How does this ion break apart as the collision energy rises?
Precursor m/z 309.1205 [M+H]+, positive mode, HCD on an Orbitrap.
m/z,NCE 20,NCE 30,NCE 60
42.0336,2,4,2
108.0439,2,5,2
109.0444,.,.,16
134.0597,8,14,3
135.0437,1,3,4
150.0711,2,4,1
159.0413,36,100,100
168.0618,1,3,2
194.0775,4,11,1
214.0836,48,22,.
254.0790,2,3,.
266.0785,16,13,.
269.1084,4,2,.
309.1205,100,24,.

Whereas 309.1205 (C16H16F3N2O+) is the most intense fragment under gentle conditions, 159.0413 (C8H6F3+) prevails under harsh ones.
FORMULA	C16H15F3N2O
SMILES	c1ccc(C(F)(F)F)c(CN2CC(Oc3ccncc3)C2)c1
